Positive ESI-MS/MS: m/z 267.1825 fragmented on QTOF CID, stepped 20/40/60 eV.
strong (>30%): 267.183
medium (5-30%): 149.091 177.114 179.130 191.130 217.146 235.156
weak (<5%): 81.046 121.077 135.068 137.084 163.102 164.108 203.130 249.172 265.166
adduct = [M+H]+
formula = C13H22N4O2
smiles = COCC(O)CN(C)c1cc(N2CCCC2)ncn1
